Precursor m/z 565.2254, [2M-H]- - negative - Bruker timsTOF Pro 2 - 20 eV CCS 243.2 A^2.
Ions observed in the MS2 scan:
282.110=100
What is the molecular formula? C12H17N3O5. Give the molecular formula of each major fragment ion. 282.110 C12H16N3O5-.
